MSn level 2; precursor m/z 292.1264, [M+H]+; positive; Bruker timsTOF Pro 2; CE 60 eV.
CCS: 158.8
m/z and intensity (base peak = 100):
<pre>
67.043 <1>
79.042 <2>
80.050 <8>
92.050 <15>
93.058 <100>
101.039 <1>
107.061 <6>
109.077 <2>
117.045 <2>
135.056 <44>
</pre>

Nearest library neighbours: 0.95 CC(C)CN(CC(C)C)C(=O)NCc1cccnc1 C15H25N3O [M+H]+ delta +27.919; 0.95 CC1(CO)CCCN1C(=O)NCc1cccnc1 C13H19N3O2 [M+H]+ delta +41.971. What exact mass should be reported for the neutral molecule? 291.1183. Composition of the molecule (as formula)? C15H15F2N3O. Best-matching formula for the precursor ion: C15H16F2N3O+. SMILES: O=C(NCCc1cccc(F)c1F)NCc1cccnc1. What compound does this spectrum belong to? 3-[2-(2,3-difluorophenyl)ethyl]-1-[(pyridin-3-yl)methyl]urea.
